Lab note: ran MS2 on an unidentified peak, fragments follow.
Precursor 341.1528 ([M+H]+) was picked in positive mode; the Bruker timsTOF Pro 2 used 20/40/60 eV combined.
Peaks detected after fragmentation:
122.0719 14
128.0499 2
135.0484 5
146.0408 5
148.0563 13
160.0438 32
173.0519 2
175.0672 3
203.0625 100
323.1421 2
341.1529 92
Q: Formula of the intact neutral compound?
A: C17H17FN6O
Q: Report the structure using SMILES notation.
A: Cc1cc(F)ccc1-n1ccc(C(=O)NCc2nncn2C2CC2)n1
